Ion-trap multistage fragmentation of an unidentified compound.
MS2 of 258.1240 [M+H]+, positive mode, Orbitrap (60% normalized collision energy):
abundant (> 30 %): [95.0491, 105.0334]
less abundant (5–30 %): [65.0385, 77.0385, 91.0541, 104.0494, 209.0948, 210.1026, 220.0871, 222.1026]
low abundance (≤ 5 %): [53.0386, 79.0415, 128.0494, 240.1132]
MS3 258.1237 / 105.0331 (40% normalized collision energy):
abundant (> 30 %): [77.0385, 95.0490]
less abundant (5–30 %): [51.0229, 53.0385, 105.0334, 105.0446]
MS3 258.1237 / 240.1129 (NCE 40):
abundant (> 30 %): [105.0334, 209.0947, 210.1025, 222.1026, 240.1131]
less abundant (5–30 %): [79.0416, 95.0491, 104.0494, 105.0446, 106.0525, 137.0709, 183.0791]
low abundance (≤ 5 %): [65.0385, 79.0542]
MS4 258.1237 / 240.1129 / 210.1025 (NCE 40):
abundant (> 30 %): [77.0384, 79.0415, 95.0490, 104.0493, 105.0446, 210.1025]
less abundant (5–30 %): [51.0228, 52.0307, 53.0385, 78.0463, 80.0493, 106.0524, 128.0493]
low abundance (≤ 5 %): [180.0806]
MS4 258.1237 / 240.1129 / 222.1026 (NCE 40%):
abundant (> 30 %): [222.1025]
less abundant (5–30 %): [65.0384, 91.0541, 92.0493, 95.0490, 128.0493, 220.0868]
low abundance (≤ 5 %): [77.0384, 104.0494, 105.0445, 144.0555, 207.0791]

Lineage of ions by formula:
C14H16N3O2+, minus C7H11N3O gives C7H5O+
C14H16N3O2+, minus H2O gives C14H14N3O+, minus CH2O gives C13H12N3+
C14H16N3O2+, minus H2O gives C14H14N3O+, minus H2O gives C14H12N3+
Question: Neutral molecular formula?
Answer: C14H15N3O2
Question: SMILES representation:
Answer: O=C(Nc1cc(C2CCCO2)n[nH]1)c1ccccc1
Question: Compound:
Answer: N-[3-(oxolan-2-yl)-1H-pyrazol-5-yl]benzamide
